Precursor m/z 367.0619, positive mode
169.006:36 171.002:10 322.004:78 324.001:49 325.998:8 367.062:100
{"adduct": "[M+H]+", "formula": "C17H16Cl2N2O3", "fragments": "322.004 C15H10Cl2NO3+; 169.006 C8H6ClO2+", "rdbe": "10", "smiles": "COc1ccc(Cl)cc1C(=O)Nc1ccc(Cl)c(C(=O)N(C)C)c1", "name": "5-chloro-N-[4-chloro-3-(dimethylcarbamoyl)phenyl]-2-methoxybenzamide", "instrument": "Bruker timsTOF Pro 2", "collision_energy": "20 eV", "ccs": "188.2"}
